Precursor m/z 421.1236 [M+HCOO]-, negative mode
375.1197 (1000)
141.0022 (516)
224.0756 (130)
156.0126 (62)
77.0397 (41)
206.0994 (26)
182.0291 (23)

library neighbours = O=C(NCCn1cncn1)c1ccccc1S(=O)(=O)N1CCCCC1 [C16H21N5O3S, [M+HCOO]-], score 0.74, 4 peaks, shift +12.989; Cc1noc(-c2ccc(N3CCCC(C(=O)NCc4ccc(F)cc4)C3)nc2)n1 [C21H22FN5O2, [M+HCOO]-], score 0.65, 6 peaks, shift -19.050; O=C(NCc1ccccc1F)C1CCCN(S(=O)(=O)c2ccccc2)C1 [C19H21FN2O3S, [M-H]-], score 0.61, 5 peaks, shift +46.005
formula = C19H21FN2O3S
fragments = 375.1197 C19H20FN2O3S-; 224.0756 C11H14NO2S-; 156.0126 C6H6NO2S-; 77.0397 C6H5-
neutral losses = CH2O2 (formic acid from the adduct) to 375.1197
groups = amide, sulfonamide, benzene ring, piperidine, aryl fluoride
smiles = O=C(NCc1cccc(F)c1)C1CCCN(S(=O)(=O)c2ccccc2)C1
instrument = Bruker timsTOF Pro 2
collision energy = 20/40/60 eV combined
ccs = 194.6
